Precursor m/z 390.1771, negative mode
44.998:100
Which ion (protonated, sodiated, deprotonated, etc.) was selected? [M+HCOO]-. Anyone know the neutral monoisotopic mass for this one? 345.1801. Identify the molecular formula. C17H23N5O3. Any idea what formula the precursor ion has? C18H24N5O5-. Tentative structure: CCCOc1nccnc1N1CCC(NC(=O)NCc2ccco2)C1. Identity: 1-[(FURAN-2-YL)METHYL]-3-[1-(3-PROPOXYPYRAZIN-2-YL)PYRROLIDIN-3-YL]UREA. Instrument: Orbitrap ID-X. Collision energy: merged NCE 15/20/60.
